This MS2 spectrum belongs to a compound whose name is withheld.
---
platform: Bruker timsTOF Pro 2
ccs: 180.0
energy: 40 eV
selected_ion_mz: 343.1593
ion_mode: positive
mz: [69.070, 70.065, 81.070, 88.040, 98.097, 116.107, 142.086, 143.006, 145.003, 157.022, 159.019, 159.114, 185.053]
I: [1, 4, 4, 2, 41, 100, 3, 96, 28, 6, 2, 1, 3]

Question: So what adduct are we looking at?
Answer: [M+H]+
Question: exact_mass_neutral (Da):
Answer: 342.1510
Question: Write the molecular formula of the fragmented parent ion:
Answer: C17H25ClFN2O2+
Question: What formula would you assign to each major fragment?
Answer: 143.006 C7H5ClF+, 116.107 C6H14NO+, 98.097 C6H12N+
Question: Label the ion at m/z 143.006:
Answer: C7H5ClF+
Question: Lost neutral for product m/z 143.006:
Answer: C10H20N2O2
Question: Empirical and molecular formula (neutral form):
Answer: C17H24ClFN2O2
Question: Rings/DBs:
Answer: 6
Question: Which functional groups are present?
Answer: alcohol, urea, benzene ring, piperidine, aryl fluoride, aryl chloride
Question: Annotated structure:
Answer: CC(C)C(NC(=O)N1CCCC(CO)C1)c1ccc(Cl)cc1F
